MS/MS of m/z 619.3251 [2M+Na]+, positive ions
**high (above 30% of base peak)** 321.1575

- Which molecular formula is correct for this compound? C18H22N2O2
- Which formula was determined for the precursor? C36H44N4NaO4+
- Which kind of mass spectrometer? Bruker timsTOF Pro 2
- CE: 60 eV
- CCS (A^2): 244.1
